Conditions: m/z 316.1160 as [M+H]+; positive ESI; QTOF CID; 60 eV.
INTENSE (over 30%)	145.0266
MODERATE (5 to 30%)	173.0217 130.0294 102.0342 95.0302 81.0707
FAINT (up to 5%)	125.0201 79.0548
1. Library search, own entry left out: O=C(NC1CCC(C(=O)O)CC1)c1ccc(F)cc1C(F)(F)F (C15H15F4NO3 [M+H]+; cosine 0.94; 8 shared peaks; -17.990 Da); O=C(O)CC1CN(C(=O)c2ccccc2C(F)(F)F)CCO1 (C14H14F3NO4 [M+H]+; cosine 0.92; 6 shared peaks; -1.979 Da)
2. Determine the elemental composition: C15H16F3NO3
3. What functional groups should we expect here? carboxylic acid; amide; benzene ring; trifluoromethyl
4. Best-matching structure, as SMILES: O=C(NC1CCC(C(=O)O)CC1)c1ccccc1C(F)(F)F
